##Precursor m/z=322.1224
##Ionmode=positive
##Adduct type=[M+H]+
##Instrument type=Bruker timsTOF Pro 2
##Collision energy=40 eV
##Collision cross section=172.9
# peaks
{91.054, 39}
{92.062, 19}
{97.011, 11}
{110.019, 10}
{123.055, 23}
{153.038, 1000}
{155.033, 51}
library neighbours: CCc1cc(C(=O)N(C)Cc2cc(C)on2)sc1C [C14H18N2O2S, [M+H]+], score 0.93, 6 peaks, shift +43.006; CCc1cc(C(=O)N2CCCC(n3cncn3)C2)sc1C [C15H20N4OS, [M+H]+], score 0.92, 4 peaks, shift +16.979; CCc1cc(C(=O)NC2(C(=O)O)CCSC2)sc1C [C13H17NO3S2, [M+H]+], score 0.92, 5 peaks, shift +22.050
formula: C15H19N3O3S
smiles: CCc1cc(C(=O)NC2(c3ncon3)CCOCC2)sc1C
